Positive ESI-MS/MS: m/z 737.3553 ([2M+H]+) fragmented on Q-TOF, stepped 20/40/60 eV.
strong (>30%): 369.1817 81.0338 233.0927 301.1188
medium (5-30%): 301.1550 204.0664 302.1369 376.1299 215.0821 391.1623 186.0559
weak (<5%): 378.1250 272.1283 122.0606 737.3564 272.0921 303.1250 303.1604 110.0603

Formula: C21H24N2O4
Smiles: O=C(Nc1ccccc1OC1CCCC1)C1CC(=O)N(Cc2ccco2)C1
